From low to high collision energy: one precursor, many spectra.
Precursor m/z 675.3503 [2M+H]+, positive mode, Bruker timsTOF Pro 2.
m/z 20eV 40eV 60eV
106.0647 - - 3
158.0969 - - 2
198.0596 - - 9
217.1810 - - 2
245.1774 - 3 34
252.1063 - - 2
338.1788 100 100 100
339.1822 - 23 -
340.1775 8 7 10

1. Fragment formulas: 338.1788 C18H28NO3S+
2. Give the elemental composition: C18H27NO3S
3. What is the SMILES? CCS(=O)(=O)c1ccc(N2CCC(C3CCOCC3)CC2)cc1
4. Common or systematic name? 1-[4-(ethanesulfonyl)phenyl]-4-(oxan-4-yl)piperidine
